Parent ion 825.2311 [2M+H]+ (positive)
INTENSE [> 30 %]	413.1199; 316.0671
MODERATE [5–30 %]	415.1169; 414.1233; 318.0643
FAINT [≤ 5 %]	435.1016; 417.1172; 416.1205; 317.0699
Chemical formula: C21H21ClN4OS
Annotated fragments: 413.1199 C21H22ClN4OS+, 316.0671 C16H15ClN3S+
Canonical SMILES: Cc1ccc(C)c(-n2c(SCC3CCC(=O)N3)nnc2-c2ccccc2Cl)c1
Which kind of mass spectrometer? Bruker timsTOF Pro 2
CE: stepped 20/40/60 eV
Collision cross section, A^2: 271.5
